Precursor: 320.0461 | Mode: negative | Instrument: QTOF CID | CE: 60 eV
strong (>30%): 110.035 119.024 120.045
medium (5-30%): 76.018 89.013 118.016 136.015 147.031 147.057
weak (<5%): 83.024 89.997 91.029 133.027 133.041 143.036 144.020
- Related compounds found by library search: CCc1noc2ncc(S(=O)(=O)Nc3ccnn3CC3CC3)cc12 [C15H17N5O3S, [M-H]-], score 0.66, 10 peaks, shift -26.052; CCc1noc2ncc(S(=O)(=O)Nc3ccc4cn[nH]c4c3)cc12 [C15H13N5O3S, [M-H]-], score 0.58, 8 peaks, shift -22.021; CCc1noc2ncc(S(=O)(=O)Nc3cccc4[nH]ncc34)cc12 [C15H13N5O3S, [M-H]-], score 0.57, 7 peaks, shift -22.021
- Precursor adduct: [M-H]-
- Which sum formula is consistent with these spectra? C12H11N5O4S
- Peak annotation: 119.024 C6H3N2O-; 110.035 C4H4N3O-; 89.013 C5HN2-
- Can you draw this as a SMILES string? CCc1noc2ncc(S(=O)(=O)Nc3ccc(O)nn3)cc12
